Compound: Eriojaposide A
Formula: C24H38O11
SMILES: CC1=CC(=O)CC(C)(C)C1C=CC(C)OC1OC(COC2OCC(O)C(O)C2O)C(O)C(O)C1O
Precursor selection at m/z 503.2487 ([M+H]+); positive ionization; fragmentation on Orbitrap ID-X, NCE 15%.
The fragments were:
133.101 0.13 = C10H13+, 137.096 0.02 = C9H13O+, 191.143 0.62 = C13H19O+, 209.154 1.00 = C13H21O2+, 371.207 0.11 = C19H31O7+
